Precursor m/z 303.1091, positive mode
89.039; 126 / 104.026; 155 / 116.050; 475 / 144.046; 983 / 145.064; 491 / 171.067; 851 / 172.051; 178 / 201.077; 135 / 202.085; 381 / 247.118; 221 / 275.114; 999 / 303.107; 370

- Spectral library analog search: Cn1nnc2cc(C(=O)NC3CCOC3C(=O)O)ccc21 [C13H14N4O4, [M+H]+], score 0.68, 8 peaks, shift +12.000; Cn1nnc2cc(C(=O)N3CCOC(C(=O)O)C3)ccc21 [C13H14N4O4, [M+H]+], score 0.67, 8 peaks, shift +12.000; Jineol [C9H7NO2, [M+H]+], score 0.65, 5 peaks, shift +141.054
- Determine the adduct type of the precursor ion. [M+H]+
- Possible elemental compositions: C14H14N4O4 (+1.1 ppm), C11H23FO4S2 (-1.2 ppm), C11H20F2O5S (+6.2 ppm); 46 CHNOPSFCl formulas within 10 ppm
- What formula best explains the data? C14H14N4O4
- What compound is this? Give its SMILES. O=C(O)C1CN(C(=O)c2ccc(-n3ccnn3)cc2)CCO1
- Which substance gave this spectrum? 4-[4-(1H-1,2,3-triazol-1-yl)benzoyl]morpholine-2-carboxylic acid
- Which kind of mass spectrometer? Bruker timsTOF Pro 2
- Energy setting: 40 eV
- Collision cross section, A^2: 177.0
